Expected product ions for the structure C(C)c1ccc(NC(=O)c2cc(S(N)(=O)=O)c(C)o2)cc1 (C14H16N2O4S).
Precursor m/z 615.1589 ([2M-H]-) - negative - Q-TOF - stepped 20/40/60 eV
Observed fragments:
WEAK (below 5%): 160.008 [C5H6NO3S-], 160.005, 96.048. MEDIUM (5-30%): 79.981 [H2NO2S-]. STRONG (above 30% of base peak): 307.076 [C14H15N2O4S-].
Collision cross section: 246.9
